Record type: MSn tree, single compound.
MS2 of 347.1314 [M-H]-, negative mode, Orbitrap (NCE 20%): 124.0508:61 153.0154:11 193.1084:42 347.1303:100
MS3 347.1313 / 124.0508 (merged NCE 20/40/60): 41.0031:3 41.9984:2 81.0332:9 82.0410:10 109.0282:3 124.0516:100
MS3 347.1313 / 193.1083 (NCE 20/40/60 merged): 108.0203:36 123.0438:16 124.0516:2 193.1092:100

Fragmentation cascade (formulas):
C17H17F2N4O2-, minus C12H11F2NO gives C5H6N3O-
C17H17F2N4O2-, minus C8H4F2O gives C9H13N4O-
Candidate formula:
C17H18F2N4O2
SMILES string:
C(C(=O)N1CCC(n2cc(NC(C)=O)cn2)C1)c1ccc(F)cc1F
